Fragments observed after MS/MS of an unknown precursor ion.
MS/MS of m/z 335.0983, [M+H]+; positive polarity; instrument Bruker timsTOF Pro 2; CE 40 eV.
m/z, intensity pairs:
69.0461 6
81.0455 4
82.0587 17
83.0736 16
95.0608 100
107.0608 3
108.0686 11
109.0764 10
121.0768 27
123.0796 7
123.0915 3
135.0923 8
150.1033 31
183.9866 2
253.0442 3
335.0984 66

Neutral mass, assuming [M+H]+: 335.0983 - 1.0073 = 334.0910 Da.
Formula: C15H15FN4O2S, +3.1 ppm, RDBE 10 (one of 90 candidates at 10 ppm).
What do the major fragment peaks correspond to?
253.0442 C11H10FN2O2S+, loss of C4H6N2
123.0915 C7H11N2+, loss of C8H5FN2O2S
109.0764 C6H9N2+, loss of C9H7FN2O2S
108.0686 C6H8N2+, loss of C9H8FN2O2S
107.0608 C6H7N2+, loss of C9H9FN2O2S
95.0608 C5H7N2+, loss of C10H9FN2O2S
83.0736 C5H9N+, loss of C10H7FN3O2S
69.0461 C3H5N2+, loss of C12H11FN2O2S
Structure: N#Cc1c(F)cccc1S(=O)(=O)N1CCCC(c2ncc[nH]2)C1 (C15H15FN4O2S).
